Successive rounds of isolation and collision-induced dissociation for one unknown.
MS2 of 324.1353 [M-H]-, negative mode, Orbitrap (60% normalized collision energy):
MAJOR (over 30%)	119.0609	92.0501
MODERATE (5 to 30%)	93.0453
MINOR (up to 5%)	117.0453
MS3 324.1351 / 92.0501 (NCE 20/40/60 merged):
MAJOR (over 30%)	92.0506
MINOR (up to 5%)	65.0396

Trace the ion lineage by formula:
C18H18N3O3-, minus C12H12N2O3 gives C6H6N-
Best-fit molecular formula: C18H19N3O3. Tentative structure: O=C(O)c1cccc(N2CCCC(C(=O)Nc3ccccc3)C2)n1. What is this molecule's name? 6-[3-(phenylcarbamoyl)piperidin-1-yl]pyridine-2-carboxylic acid.
